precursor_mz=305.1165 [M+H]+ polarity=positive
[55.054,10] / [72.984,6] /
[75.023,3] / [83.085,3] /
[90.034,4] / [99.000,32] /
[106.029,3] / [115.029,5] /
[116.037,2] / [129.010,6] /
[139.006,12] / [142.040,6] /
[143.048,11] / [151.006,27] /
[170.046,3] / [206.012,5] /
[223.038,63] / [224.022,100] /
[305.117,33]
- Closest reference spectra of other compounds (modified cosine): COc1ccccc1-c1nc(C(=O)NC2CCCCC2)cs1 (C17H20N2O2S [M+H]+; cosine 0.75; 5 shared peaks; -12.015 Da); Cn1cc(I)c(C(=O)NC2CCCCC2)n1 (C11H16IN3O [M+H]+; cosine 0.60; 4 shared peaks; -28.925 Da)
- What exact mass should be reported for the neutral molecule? 304.1091
- what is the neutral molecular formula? C15H17ClN4O
- Assign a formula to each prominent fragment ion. 223.038 C9H8ClN4O+; 143.048 C8H5N3+; 55.054 C4H7+
- Which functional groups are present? amide, benzene ring, aryl chloride
- Tentative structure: O=C(NC1CCCCC1)c1ncn(-c2ccc(Cl)cc2)n1
- Identity: 1-(4-chlorophenyl)-N-cyclohexyl-1H-1,2,4-triazole-3-carboxamide
- Which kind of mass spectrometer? Orbitrap ID-X, MSn scans merged into one pseudo-MS2
- Which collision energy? stepped or merged NCE 20/30/40/60
